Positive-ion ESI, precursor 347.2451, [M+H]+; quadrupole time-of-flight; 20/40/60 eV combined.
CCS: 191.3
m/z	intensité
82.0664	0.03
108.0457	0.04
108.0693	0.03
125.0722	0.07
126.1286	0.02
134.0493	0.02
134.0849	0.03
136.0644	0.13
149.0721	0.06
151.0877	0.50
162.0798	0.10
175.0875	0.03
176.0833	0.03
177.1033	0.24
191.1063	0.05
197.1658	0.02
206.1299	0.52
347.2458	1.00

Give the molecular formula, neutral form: C19H30N4O2
Can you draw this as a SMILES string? N1(CC(=O)N2CC(C)CC(C)C2)CCN(c2ccc(OC)cn2)CC1
Identity: 1-(3,5-dimethylpiperidin-1-yl)-2-[4-(5-methoxypyridin-2-yl)piperazin-1-yl]ethan-1-one
